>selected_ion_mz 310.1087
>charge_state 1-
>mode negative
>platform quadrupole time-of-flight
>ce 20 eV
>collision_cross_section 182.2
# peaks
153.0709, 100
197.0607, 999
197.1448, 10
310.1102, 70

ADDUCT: [M-H]-
NEUTRAL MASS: 311.1158
FORMULA: C18H17NO4
SMILES: O=C(O)C1COCCN1C(=O)c1ccc(-c2ccccc2)cc1
NAME: 4-{[1,1'-biphenyl]-4-carbonyl}morpholine-3-carboxylic acid
